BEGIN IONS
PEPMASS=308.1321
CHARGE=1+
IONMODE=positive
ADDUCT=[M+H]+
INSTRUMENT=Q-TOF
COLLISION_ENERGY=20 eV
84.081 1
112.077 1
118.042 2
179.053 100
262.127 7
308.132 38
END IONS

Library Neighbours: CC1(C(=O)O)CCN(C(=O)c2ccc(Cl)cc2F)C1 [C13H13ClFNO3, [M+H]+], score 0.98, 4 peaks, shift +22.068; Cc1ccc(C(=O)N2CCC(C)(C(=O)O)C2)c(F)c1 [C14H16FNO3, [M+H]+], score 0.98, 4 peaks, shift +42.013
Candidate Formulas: C16H21NO3S (+2.0 ppm), C17H14FN5 (+4.9 ppm), C12H21NO8 (-6.2 ppm), C10H21ClF3N3O2 (-8.5 ppm); 32 CHNOPSFCl formulas within 10 ppm
Formula: C16H21NO3S
Neutral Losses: CH2O2 (formic acid (or H2O + CO)) to 262.127
Smiles: CCSCc1ccc(C(=O)N2CCC(C)(C(=O)O)C2)cc1
